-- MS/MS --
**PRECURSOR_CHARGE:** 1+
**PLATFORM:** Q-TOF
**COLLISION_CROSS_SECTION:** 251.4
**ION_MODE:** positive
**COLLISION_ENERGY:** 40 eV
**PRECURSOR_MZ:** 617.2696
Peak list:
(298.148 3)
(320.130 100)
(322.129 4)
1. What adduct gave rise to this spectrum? [2M+Na]+
2. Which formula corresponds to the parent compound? C15H23NO3S
3. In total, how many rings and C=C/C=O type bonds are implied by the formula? 5
